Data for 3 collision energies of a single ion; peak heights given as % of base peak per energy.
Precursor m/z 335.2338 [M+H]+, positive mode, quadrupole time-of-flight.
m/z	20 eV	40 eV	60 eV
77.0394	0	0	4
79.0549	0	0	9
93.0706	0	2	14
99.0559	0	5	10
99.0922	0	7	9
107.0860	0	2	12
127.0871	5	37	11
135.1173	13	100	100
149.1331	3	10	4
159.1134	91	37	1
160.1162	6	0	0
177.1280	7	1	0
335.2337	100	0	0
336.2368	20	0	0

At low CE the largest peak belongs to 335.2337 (C19H31N2O3+); by high CE, 135.1173 (C10H15+) is largest.
Fragments: 159.1134 C7H15N2O2+, 135.1173 C10H15+, 127.0871 C6H11N2O+, 107.0860 C8H11+, 93.0706 C7H9+
Formula: C19H30N2O3
Smiles: COC(=O)N1CCCN(C(=O)CC23CC4CC(CC(C4)C2)C3)CC1
Name: methyl 4-[2-(adamantan-1-yl)acetyl]-1,4-diazepane-1-carboxylate
